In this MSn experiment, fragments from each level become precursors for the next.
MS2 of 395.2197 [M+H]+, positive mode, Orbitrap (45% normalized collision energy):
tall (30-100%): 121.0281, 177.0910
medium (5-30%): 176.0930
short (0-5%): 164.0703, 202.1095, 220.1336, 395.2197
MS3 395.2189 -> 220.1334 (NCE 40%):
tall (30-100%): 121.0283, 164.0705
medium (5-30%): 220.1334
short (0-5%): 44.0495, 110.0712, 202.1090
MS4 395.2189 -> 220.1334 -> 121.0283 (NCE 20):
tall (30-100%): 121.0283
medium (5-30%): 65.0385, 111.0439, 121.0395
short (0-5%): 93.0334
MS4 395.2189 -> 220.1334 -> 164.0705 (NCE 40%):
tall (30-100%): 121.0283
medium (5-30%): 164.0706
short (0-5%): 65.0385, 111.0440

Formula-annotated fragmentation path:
C21H27N6O2+ -(C8H9N5)-> C13H18NO2+ -(C6H13N)-> C7H5O2+
C21H27N6O2+ -(C8H9N5)-> C13H18NO2+ -(C4H8)-> C9H10NO2+
- Composition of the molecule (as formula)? C21H26N6O2
- Give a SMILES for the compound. CCCCOc1ccc(C(=O)NCCNc2cc(-n3ccnc3C)ncn2)cc1
